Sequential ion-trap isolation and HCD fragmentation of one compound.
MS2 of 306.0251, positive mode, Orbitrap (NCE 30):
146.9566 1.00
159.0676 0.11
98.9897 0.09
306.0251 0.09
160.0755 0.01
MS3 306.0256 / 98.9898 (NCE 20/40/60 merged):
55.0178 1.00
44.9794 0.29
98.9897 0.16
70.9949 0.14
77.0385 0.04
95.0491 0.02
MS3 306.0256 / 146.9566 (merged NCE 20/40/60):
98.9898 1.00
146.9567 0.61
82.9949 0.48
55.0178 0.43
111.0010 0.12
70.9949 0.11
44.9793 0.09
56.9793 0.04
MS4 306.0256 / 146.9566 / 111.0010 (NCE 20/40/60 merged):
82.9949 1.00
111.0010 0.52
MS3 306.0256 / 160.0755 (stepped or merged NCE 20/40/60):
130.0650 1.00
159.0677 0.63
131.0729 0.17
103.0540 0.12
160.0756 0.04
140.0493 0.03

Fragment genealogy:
C14H12NO3S2+, minus C10H9NO gives C4H3O2S2+
C14H12NO3S2+, minus C4H2O2S2 gives C10H10NO+
{"adduct": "[M+H]+", "formula": "C14H11NO3S2", "name": "4-methyl-1-(2-thienylsulfonyl)-2(1H)-quinolinone", "smiles": "Cc1cc(=O)n(S(=O)(=O)c2cccs2)c2ccccc12"}
